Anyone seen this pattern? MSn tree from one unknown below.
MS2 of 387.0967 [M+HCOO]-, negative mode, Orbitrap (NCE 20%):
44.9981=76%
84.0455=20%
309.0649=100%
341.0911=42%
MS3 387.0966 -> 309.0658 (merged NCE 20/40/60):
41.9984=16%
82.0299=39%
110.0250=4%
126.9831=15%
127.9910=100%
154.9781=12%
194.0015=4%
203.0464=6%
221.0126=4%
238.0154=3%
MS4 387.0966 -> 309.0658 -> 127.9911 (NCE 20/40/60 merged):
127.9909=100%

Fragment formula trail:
C16H20ClN2O7- -(C2H6O3)-> C14H14ClN2O4- -(C9H11NO3)-> C5H3ClNO-
Which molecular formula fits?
C15H19ClN2O5
Structure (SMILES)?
COC(=O)CCCNC(=O)c1cnc(OC2CCOC2)c(Cl)c1
